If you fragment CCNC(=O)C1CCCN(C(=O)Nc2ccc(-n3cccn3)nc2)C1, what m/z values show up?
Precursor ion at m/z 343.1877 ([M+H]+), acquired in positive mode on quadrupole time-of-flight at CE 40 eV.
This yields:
84.0809 : 10
112.0762 : 7
117.0577 : 7
119.0244 : 3
133.0404 : 2
157.1344 : 5
158.0482 : 3
159.0557 : 3
160.0508 : 3
187.0622 : 100
205.0170 : 3
Collision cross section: 185.1
